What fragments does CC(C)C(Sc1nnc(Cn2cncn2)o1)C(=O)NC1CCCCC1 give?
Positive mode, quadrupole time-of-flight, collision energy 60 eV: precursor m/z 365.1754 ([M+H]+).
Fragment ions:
S, above 30% of base peak: 83.086
M, 5-30%: 70.040 83.049 82.040
W, below 5%: 87.026 98.035 100.076 77.038
